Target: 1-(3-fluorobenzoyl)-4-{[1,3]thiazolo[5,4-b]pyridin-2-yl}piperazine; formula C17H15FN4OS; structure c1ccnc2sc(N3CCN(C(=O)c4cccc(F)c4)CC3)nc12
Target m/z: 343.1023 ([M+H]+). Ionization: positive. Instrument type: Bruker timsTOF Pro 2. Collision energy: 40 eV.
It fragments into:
# Mass	Relative (%)
95.029	19
123.025	100
166.067	2
178.044	4
192.083	34
343.102	14
CCS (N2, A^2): 183.1
